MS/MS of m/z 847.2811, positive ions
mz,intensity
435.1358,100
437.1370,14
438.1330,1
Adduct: [2M+Na]+
Formula: C22H24N2O4S
Precursor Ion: C44H48N4NaO8S2+
Instrument: Bruker timsTOF Pro 2
Collision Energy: 20 eV
Ccs: 285.2
